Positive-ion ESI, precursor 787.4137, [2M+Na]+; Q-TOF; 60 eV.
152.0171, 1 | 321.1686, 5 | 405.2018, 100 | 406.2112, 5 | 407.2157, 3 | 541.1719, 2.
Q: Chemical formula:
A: C20H26N6O2
Q: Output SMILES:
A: O=C(CCC1CCCC1)N1CCN(C(=O)c2ccc(-n3cncn3)nc2)CC1
Q: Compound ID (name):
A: 3-cyclopentyl-1-{4-[6-(1H-1,2,4-triazol-1-yl)pyridine-3-carbonyl]piperazin-1-yl}propan-1-one
